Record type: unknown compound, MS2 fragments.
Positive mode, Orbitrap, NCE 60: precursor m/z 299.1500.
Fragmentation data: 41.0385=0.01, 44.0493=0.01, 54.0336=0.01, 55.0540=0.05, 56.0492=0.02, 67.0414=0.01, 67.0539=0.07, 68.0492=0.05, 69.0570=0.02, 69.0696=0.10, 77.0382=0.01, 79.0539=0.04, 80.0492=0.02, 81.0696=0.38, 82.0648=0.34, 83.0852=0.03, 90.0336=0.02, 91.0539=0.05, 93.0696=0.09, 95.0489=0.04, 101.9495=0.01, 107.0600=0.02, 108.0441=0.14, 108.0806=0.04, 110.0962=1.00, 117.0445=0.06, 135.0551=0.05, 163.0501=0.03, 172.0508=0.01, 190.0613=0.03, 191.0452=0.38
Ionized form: [M+H]+
Which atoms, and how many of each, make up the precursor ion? C16H19N4O2+
What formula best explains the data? C16H18N4O2
Key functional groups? amide; secondary amine; pyridine; pyrrolidine
Structure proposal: c1(-c2ccccn2)nc(C(=O)NC23CCCC2NCC3)co1
